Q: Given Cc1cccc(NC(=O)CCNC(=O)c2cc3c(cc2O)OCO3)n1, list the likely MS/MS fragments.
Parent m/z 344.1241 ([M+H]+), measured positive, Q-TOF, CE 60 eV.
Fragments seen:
65.0387	3
79.0178	16
92.0497	42
107.0130	34
109.0286	5
109.0763	58
121.0765	7
137.0237	14
145.0765	10
163.0868	5
165.0188	100
